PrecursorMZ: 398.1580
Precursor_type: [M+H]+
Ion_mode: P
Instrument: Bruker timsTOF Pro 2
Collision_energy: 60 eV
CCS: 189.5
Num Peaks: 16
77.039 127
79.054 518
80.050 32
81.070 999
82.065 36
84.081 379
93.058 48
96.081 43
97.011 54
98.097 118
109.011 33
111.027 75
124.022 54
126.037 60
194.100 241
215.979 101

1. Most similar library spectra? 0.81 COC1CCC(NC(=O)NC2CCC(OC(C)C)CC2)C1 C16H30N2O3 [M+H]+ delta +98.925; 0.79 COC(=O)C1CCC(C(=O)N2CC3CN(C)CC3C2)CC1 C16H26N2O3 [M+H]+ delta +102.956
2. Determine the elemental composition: C18H27N3O3S2
3. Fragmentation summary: 98.097 C6H12N+; 84.081 C5H10N+; 81.070 C6H9+; 79.054 C6H7+; 77.039 C6H5+
4. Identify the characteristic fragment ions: 84.081 = tetrahydropyridinium (piperidine type)
5. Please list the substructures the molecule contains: sulfonamide, urea, piperidine, pyrrolidine, thiophene
6. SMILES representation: CC12CC(CN1C(=O)NCCc1ccc(S(=O)(=O)N3CCCCC3)s1)C2
